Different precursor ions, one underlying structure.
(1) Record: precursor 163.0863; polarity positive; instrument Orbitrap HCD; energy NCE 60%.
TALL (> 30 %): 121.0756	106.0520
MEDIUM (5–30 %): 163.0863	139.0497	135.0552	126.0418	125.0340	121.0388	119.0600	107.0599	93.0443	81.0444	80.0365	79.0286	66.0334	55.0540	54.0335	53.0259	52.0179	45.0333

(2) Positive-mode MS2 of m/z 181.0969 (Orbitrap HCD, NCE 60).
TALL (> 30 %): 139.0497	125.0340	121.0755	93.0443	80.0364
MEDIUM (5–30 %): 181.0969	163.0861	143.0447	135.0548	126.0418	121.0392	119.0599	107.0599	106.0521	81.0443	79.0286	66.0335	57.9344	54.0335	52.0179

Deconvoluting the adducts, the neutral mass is 180.0896 from 163.0863 as [M+H-H2O]+, 180.0896 from 181.0969 as [M+H]+.
1. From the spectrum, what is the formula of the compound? C9H12N2O2
2. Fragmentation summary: from the [M+H-H2O]+ precursor, 121.0756 C7H9N2+, 119.0600 C7H7N2+, 106.0520 C6H6N2+, 93.0443 C5H5N2+, 80.0365 C4H4N2+
3. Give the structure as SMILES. OC(=O)c1cnc2n1C(C)CCC2
